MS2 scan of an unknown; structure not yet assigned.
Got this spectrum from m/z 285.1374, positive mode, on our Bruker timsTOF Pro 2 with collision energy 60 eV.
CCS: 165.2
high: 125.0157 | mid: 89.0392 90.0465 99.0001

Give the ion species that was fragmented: [M+H]+. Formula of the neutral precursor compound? C14H21ClN2O2. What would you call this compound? 4-amino-N-[(2-chlorophenyl)methyl]-N-ethyl-3-(hydroxymethyl)butanamide. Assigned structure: CCN(Cc1ccccc1Cl)C(=O)CC(CN)CO.
